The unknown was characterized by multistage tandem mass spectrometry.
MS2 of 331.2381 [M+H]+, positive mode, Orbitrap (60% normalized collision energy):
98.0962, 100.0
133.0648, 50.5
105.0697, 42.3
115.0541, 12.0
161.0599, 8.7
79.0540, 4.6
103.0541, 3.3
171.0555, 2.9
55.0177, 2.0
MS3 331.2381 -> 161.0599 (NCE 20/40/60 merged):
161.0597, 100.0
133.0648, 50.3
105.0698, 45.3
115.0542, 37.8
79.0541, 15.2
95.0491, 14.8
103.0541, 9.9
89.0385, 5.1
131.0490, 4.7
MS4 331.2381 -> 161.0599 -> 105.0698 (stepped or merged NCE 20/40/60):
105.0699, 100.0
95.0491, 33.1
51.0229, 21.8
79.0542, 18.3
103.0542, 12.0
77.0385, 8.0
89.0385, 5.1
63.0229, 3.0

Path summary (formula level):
C20H31N2O2+ -(C10H22N2)-> C10H9O2+ -(C2O2)-> C8H9+
1. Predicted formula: C20H30N2O2
2. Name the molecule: rac-3-[(1R,2R)-2-{4-[(diethylamino)methyl]piperidine-1-carbonyl}cyclopropyl]phenol
3. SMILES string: CCN(CC)CC1CCN(C(=O)C2CC2c2cccc(O)c2)CC1
